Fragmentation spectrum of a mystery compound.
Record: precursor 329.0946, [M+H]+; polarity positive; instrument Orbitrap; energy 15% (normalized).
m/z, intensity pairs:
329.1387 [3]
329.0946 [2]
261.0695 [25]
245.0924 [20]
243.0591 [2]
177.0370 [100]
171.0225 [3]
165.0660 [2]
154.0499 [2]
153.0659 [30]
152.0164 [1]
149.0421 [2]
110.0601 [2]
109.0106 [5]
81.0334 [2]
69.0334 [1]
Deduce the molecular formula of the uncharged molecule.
C17H16N2O3S
What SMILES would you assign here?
O=C(NCC(c1ccco1)c1cccs1)c1cc(C2CC2)on1
